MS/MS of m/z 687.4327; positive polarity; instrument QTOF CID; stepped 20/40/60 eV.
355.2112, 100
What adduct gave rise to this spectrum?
[2M+Na]+
Enter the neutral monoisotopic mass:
332.2212
Which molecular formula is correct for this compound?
C18H28N4O2
